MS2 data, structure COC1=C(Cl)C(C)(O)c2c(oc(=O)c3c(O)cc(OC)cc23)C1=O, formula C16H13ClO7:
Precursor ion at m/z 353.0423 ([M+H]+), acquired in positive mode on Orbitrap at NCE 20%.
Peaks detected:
MZ|RA
83.0850|40
107.0852|58
246.0520|103
247.0597|243
289.0711|108
307.0377|110
309.0526|158
317.0659|557
321.0162|121
335.0319|999
338.0186|136
353.0423|926
